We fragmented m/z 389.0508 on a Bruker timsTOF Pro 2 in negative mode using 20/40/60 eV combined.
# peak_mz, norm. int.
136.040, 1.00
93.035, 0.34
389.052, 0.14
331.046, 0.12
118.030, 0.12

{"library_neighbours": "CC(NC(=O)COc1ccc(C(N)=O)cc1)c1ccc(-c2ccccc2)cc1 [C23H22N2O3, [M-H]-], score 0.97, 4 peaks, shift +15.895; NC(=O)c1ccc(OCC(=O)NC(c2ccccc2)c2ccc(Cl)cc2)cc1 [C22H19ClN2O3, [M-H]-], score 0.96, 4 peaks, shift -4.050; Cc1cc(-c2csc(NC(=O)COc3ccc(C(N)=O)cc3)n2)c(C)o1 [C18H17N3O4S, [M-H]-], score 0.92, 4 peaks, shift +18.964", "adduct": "[M-H]-", "neutral_mass": "390.0579", "formula": "C18H19BrN2O3", "smiles": "CCC(NC(=O)COc1ccc(C(N)=O)cc1)c1ccc(Br)cc1"}
